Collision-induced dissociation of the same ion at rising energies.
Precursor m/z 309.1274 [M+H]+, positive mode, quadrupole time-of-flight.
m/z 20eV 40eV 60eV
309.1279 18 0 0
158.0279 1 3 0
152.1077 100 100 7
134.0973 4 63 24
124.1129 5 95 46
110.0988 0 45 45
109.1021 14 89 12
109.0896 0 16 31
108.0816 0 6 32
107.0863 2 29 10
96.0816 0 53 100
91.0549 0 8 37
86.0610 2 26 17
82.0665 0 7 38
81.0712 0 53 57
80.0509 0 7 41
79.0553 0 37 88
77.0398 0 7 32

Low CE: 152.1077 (C9H14NO+) most intense. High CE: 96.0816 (C6H10N+) most intense.
Question: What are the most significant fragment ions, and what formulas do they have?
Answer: 152.1077 C9H14NO+; 134.0973 C9H12N+; 124.1129 C8H14N+; 110.0988 C7H12N+; 109.1021 C8H13+; 109.0896 C7H11N+; 108.0816 C7H10N+; 107.0863 C8H11+
Question: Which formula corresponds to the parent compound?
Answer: C15H20N2O3S
Question: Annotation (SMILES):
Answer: COC(=O)c1csc(NC(=O)N2CCCC2C2CCC2)c1
Question: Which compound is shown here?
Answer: methyl 5-[(2-cyclobutylpyrrolidine-1-carbonyl)amino]thiophene-3-carboxylate
